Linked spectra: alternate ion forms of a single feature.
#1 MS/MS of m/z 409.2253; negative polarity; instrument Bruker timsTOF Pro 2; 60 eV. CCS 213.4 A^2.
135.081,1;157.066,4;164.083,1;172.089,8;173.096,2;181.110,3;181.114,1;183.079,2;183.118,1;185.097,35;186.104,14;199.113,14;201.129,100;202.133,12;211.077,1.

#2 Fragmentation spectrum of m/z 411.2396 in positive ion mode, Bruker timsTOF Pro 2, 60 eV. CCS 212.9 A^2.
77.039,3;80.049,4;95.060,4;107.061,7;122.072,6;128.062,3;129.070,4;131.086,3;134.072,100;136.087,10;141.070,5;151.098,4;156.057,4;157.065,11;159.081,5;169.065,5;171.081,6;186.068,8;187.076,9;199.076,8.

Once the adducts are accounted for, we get 410.2326 from 409.2253 as [M-H]-, 410.2323 from 411.2396 as [M+H]+.
Which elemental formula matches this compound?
C23H30N4O3
For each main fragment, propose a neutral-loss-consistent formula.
from the [M+H]+ precursor, 199.076 C13H11O2+; 187.076 C12H11O2+; 157.065 C11H9O+; 136.087 C7H10N3+; 134.072 C7H8N3+
Write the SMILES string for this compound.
COCc1nc2n(n1)CC(NC(=O)C1CC13CCOc1ccc(C(C)C)cc13)CC2
